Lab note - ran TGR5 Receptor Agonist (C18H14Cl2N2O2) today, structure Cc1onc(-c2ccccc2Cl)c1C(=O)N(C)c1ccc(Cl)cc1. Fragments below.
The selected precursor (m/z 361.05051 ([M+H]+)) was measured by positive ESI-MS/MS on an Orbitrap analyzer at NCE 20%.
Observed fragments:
178.00577:100[C9H5ClNO+] 361.05075:31[C18H15Cl2N2O2+] 220.01648:19[C11H7ClNO2+] 238.02714:6 168.02130:3[C8H7ClNO+]
